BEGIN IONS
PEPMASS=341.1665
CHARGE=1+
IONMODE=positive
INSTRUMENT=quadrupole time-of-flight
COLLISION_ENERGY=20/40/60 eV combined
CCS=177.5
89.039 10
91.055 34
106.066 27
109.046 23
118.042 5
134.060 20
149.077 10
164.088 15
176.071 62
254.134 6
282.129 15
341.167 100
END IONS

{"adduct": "[M+H]+", "formula": "C20H21FN2O2", "smiles": "c1cc(F)cc(C2CCCN2C(=O)c2ccc(CNC(C)=O)cc2)c1"}
